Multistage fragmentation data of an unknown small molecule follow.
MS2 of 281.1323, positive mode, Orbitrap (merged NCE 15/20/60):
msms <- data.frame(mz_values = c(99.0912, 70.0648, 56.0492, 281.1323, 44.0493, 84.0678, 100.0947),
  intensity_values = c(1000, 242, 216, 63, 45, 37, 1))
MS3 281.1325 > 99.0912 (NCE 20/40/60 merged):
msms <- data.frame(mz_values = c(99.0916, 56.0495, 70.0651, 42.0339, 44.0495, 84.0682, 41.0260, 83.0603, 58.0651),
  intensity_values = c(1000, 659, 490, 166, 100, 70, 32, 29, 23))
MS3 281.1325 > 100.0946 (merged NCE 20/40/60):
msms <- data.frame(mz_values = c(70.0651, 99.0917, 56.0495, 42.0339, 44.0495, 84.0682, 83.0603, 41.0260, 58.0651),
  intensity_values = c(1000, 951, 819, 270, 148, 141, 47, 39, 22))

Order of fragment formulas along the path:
C12H15F2N6+ -(C7H4F2N4)-> C5H11N2+
ADDUCT: [M+H]+
FORMULA: C12H14F2N6
SMILES: Fc1ccc(-n2nnnc2CN2CCNCC2)cc1F
